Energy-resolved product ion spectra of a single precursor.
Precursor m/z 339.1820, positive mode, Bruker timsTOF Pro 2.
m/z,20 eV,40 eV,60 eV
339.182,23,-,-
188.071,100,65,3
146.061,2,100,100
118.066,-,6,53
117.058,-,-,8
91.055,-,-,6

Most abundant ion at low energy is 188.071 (C11H10NO2+); at high energy it is 146.061 (C9H8NO+).
Q: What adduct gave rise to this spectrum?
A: [M+H]+
Q: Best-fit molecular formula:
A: C19H22N4O2
Q: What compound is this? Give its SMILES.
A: CC(=O)N1CCc2cc(C(=O)N3CCCC(n4cccn4)C3)ccc21
